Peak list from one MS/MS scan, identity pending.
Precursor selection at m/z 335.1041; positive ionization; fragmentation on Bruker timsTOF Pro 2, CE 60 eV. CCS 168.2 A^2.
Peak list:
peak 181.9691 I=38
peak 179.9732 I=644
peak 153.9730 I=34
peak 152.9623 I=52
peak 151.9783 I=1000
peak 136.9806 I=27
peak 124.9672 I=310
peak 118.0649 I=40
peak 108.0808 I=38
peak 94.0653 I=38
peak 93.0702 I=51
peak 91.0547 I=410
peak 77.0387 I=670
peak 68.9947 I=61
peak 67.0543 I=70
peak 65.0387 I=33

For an [M+H]+ ion, the uncharged species has mass 335.1041 - 1.0073 = 334.0968 Da.
formula_candidates=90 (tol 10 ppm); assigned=C14H17F3N2O2S; error=+1.6 ppm; rdbe=6
Candidate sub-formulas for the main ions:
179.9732 C5HF3NOS+, loss of C9H17NO
151.9783 C4HF3NS+, loss of C10H17NO2
93.0702 C7H9+, loss of C7H9F3N2O2S
91.0547 C7H7+, loss of C7H11F3N2O2S
77.0387 C6H5+, loss of C8H13F3N2O2S
68.9947 CF3+, loss of C13H18N2O2S
67.0543 C5H7+, loss of C9H11F3N2O2S
Fragment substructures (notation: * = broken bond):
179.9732 *C(=O)c1ncsc1C(F)(F)F
151.9783 *c1ncsc1C(F)(F)F
93.0702 *C1CC(*)C12CCC2
91.0547 *C1CC(*)C12CCC2
Conclusion: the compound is CCOC1CC(NC(=O)c2ncsc2C(F)(F)F)C12CCC2, formula C14H17F3N2O2S.
